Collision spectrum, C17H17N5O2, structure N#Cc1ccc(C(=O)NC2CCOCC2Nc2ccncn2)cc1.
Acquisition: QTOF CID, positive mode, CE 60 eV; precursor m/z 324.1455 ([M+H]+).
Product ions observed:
<mz>75.023 80.037 81.045 83.050 94.066 95.061 96.056 102.034 108.056 121.077 122.072 131.061 148.088 150.067</mz>
<intensity>5 3 8 7 3 11 43 100 21 3 12 3 3 4</intensity>
Collision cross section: 184.6
